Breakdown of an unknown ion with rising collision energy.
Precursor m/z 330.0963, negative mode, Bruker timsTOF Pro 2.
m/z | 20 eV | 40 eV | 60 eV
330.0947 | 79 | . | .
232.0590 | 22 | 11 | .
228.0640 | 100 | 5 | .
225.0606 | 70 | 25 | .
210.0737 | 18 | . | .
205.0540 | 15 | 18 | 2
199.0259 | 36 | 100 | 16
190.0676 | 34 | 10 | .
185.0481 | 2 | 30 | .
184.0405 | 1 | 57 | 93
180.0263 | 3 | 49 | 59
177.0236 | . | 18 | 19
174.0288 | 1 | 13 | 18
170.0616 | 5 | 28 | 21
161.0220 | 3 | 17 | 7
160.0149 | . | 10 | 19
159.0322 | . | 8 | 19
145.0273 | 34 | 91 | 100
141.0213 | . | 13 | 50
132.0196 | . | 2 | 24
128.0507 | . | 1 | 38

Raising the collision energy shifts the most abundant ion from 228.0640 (C11H9F3NO-) to 145.0273 (C7H4F3-).
What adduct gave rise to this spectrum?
[M-H]-
Which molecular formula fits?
C15H16F3NO4
Putative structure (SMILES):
C=CCOc1ccc(C(F)(F)F)cc1C(=O)N(CC)CC(=O)O
